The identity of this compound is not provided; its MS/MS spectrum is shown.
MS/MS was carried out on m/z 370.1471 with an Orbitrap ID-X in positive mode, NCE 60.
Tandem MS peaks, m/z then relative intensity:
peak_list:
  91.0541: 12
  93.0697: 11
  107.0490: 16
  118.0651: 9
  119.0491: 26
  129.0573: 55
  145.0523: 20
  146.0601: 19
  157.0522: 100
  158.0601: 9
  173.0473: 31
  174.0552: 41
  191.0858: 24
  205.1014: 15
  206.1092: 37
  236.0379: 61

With [M+H]+ as the ion type, we get M = 370.1471 - 1.0073 = 369.1398.
We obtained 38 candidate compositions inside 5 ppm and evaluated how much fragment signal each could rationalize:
C21H23NO3S -0.1 ppm, 100%
C12H25FN5O3PS -0.4 ppm, 94%
C19H17F2N5O -0.8 ppm, 85%
C16H18F3N5O2 -3.9 ppm, 92%
C14H20FN7O2S +4.1 ppm, 87%
Most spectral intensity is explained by C21H23NO3S; it sits at -0.1 ppm with RDBE 11.
Explaining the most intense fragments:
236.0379 C11H10NO3S+, loss of C10H14
206.1092 C16H14+, loss of C5H10NO3S
205.1014 C16H13+, loss of C5H11NO3S
191.0858 C15H11+, loss of C6H13NO3S
107.0490 C7H7O+, loss of C14H17NO2S
93.0697 C7H9+, loss of C14H15NO3S
91.0541 C7H7+, loss of C14H17NO3S
Structural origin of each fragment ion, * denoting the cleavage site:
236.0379 *C1=C(c2ccc(S(C)(=O)=O)cc2)CN(*)C1=O
93.0697 *c1ccc(C)cc1
91.0541 *c1ccc(C)cc1
Structure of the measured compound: Imrecoxib, C21H23NO3S, c1(C)ccc(C2=C(c3ccc(S(C)(=O)=O)cc3)CN(CCC)C2=O)cc1.
